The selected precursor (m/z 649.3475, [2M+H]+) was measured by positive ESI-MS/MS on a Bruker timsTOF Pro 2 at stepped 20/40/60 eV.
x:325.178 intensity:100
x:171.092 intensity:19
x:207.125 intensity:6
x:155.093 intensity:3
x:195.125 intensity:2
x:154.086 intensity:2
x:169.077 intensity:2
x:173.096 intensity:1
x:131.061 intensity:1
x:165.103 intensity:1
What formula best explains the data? C17H20N6O
What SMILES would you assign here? C1(N(C)Cc2cc(=O)[nH]c(N)n2)CCN(c2ccc(C#N)cc2)C1
